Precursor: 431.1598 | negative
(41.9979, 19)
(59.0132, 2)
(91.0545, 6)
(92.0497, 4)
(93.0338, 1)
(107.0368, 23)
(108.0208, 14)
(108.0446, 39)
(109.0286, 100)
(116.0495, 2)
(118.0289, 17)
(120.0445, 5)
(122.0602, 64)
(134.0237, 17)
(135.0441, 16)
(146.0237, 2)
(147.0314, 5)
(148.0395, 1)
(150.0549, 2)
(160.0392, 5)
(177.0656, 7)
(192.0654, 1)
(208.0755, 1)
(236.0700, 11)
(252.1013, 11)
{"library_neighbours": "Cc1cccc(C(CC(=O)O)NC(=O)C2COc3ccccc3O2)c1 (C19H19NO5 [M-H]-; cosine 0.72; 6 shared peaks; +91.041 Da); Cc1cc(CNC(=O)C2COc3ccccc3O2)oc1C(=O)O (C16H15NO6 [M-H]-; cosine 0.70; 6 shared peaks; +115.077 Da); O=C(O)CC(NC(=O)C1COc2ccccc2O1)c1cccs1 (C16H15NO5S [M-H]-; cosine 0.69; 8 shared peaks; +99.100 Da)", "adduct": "[M-H]-", "formula": "C25H24N2O5", "fragments": "122.0602 C7H8NO-; 109.0286 C6H5O2-; 108.0446 C6H6NO-", "smiles": "COc1cccc(NC(=O)C(Cc2ccccc2)NC(=O)C2COc3ccccc3O2)c1", "name": "EiM08-08788", "instrument": "Orbitrap ID-X", "collision_energy": "60% (normalized)"}
